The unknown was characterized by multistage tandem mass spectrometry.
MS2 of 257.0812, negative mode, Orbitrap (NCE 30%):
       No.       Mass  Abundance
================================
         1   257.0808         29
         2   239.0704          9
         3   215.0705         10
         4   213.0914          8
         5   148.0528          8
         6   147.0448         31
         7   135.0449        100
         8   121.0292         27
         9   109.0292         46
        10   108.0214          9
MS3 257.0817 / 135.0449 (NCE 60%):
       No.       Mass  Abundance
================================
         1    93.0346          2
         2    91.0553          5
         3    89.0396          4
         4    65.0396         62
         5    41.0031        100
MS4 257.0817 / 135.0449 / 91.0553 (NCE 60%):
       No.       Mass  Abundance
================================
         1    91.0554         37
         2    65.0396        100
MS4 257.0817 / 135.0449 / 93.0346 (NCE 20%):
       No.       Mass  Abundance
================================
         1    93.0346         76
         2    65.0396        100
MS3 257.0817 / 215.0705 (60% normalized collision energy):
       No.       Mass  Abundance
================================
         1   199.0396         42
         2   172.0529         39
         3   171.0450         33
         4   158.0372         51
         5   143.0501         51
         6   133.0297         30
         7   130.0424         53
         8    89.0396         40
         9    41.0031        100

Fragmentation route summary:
C15H13O4-, minus C7H6O2 gives C8H7O2-, minus CO2 gives C7H7-
C15H13O4-, minus C7H6O2 gives C8H7O2-, minus C2H2O gives C6H5O-
C15H13O4-, minus C2H2O gives C13H11O3-
- What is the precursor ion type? [M-H]-
- So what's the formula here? C15H14O4
- Can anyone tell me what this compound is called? Demethylvestitol, (R)-
- Structure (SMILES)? Oc1ccc(C2COc3cc(O)ccc3C2)c(O)c1
- Taxonomic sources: Vigna mungo, Vigna angularis, among others
